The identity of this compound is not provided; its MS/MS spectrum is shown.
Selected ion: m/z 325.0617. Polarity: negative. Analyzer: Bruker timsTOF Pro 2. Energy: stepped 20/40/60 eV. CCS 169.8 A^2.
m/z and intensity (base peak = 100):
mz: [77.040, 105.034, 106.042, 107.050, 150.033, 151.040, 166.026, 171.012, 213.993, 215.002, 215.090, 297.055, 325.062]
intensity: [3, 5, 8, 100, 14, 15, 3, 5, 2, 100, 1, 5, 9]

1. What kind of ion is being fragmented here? [M-H]-
2. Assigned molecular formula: C12H14N4O5S
3. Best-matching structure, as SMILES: Cc1cc(C(=O)O)c(O)c(S(=O)(=O)Nc2nnn(C)c2C)c1
4. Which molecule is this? 3-[(1,5-dimethyl-1H-1,2,3-triazol-4-yl)sulfamoyl]-2-hydroxy-5-methylbenzoic acid
